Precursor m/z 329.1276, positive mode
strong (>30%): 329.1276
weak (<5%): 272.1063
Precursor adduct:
[M+H]+
Mass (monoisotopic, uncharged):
328.1205
Which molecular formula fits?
C13H20N4O4S
Structure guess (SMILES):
CCS(=O)(=O)N1CC2CN(c3cc(=O)n(C)c(=O)[nH]3)CC2C1
Which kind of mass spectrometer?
Orbitrap ID-X
Energy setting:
NCE 20%
